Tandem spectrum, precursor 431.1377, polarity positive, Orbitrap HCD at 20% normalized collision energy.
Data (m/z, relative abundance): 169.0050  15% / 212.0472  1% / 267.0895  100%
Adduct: [M+H]+
Formula: C20H20ClFN6O2
Smiles: COc1ccc(Cl)cc1C(=O)N1CCN(Cc2nnnn2-c2cccc(F)c2)CC1
